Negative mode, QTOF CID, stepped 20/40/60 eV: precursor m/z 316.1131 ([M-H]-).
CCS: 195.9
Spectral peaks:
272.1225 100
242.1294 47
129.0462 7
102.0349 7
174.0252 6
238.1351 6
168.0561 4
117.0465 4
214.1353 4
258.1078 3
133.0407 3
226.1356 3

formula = C16H19N3O2S
smiles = CC1CCN(c2nc3ccccc3nc2SCC(=O)O)CC1
